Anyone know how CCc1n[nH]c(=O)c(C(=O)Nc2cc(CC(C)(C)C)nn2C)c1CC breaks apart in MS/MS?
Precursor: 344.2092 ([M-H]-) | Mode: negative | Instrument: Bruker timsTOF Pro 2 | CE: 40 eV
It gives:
              m/z    Intensität [%]
===================================
         123.0562                13
         135.0687                 4
         136.0640                10
         149.0718                 6
         151.0889               100
         166.1348                29
         177.0665                 4
         344.2086                26
